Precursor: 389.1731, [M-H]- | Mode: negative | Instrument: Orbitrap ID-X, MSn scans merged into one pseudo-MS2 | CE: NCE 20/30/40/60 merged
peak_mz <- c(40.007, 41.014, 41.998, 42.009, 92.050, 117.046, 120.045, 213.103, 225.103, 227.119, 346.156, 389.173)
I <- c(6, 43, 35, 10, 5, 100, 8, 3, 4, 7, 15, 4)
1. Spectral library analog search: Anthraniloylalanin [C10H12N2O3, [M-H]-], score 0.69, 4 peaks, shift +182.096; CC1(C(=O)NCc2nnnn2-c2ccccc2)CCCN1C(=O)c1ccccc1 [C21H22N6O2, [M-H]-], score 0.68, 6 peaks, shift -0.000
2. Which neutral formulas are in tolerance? C21H22N6O2 (-0.1 ppm), C23H25F3O2 (-0.7 ppm), C11H31N6O5PS (-2.7 ppm); 54 CHNOPSFCl formulas within 5 ppm
3. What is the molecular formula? C21H22N6O2
4. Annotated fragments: 227.119 C14H15N2O-, 120.045 C7H6NO-, 41.998 CNO-
5. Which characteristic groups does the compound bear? amide, benzene ring, piperidine
6. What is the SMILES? O=C(NCc1nnnn1-c1ccccc1)C1CCCCN1C(=O)c1ccccc1
